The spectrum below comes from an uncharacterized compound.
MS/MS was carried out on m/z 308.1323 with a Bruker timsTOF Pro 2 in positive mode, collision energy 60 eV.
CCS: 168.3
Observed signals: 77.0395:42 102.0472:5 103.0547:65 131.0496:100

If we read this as [M+H]+, the neutral should be 308.1323 - 1.0073 = 307.1250 Da.
Mass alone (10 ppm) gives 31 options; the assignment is C16H21NO3S, error +2.6 ppm, RDBE 7.
So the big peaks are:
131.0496 C9H7O+, loss of C7H15NO2S
103.0547 C8H7+, loss of C8H15NO3S
102.0472 C8H6+, loss of C8H16NO3S
77.0395 C6H5+, loss of C10H17NO3S; phenyl
Top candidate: 4-[(1-benzofuran-3-yl)methyl]-7,7-dimethyl-1lambda6,4-thiazepane-1,1-dione, C16H21NO3S, SMILES CC1(C)CCN(Cc2coc3ccccc23)CCS1(=O)=O
